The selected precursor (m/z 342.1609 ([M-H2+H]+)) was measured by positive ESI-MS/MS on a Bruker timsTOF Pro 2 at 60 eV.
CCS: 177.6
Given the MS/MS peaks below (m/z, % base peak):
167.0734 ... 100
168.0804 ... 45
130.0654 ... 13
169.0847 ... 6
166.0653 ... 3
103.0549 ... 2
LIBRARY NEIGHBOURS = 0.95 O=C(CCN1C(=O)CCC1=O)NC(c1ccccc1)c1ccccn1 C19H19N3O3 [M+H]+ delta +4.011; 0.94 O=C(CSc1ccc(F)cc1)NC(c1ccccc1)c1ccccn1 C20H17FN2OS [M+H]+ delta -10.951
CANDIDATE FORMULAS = C22H21N3O (+2.4 ppm), C12H19F2N9O (+3.5 ppm), C13H27ClFN3O4 (+5.4 ppm); 43 CHNOPSFCl formulas within 10 ppm
FORMULA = C22H21N3O
FRAGMENTS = 167.0734 C12H9N+, 130.0654 C9H8N+
SMILES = O=C(CN1CCc2ccccc21)NC(c1ccccc1)c1ccccn1
NAME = 2-(2,3-dihydro-1H-indol-1-yl)-N-[phenyl(pyridin-2-yl)methyl]acetamide
